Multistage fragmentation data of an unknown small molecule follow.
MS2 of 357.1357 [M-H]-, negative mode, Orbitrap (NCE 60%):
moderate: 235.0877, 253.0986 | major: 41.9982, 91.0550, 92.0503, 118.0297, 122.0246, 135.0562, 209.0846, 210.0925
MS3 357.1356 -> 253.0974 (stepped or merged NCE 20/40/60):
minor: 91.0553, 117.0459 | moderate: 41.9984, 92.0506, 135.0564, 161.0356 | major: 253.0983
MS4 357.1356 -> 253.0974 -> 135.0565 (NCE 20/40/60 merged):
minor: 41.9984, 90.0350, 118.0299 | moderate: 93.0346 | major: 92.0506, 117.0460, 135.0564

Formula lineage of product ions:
C21H17N4O2- -(C6H4N2)-> C15H13N2O2- -(C8H6O)-> C7H7N2O-
Give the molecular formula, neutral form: C21H18N4O2. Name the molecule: 3-methyl-N-(4-{[2-(3-pyridinylmethylene)hydrazino]carbonyl}phenyl)benzamide. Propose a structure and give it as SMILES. Cc1cccc(C(=O)Nc2ccc(C(=O)NN=Cc3cccnc3)cc2)c1.
